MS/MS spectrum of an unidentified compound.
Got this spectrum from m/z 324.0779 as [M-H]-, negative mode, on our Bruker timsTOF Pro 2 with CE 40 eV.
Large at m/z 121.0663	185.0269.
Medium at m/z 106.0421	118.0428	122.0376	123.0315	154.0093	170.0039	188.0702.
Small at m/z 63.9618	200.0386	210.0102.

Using [M-H]-, the arithmetic 324.0779 + 1.0073 gives 325.0852 Da for M.
Mass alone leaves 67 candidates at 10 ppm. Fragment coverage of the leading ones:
C10H9F2N9O2 +1.4 ppm, 99%
C12H15N5O4S +2.2 ppm, 100%
C17H12FN3O3 -3.4 ppm, 99%
C11H20ClN3O4S -3.5 ppm, 100%
The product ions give C12H15N5O4S and C11H20ClN3O4S the same support; formula: C12H15N5O4S (+2.2 ppm, RDBE 8).
Fragment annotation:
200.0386 C8H10NO3S-, loss of C4H4N4O
185.0269 C8H9O3S-, loss of C4H5N5O
123.0315 C4H3N4O-, loss of C8H11NO3S
121.0663 C8H9O-, loss of C4H5N5O3S
Answer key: 5-(4-methoxy-3-methylbenzenesulfonamido)-N-methyl-1H-1,2,3-triazole-4-carboxamide (C12H15N5O4S); SMILES c1cc(OC)c(C)cc1S(=O)(=O)Nc1[nH]nnc1C(=O)NC
